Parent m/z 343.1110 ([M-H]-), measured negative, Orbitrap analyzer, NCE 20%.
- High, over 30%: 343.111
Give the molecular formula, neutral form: C18H20N2O3S. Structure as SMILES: c1c(C)cccc1C(=O)Nc1ccc(S(=O)(=O)N2CCCC2)cc1.
